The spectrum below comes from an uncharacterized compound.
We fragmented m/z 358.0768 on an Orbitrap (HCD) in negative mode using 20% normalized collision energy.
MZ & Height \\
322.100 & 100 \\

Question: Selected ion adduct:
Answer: [M+Cl]-
Question: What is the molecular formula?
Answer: C18H14FN3O2
Question: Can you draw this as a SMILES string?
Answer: N#Cc1ccc(C(=O)NC2CCN(c3ccc(F)cc3)C2=O)cc1
